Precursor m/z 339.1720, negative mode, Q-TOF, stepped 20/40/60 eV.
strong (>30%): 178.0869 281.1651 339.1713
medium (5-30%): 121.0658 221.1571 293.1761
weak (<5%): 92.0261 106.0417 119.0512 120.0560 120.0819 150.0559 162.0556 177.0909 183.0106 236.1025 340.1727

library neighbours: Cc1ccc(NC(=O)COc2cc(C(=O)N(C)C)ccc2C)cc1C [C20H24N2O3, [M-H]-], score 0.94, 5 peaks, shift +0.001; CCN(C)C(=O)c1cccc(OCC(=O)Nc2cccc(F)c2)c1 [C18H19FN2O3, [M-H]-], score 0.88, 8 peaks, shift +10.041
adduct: [M-H]-
formula: C20H24N2O3
smiles: O=C(COc1cccc(C(=O)N(C)CC)c1)Nc1cc(C)cc(C)c1
